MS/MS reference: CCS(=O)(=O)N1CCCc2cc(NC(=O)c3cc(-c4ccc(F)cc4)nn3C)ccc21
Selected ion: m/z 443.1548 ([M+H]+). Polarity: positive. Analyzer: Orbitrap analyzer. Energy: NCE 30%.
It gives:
349.1454[100%] (C20H18FN4O+)
350.1532[85%]
443.1540[23%] (C22H24FN4O3S+)
203.0613[19%] (C11H8FN2O+)
335.1297[8%]
177.0819[7%] (C10H10FN2+)
147.0913[4%] (C9H11N2+)
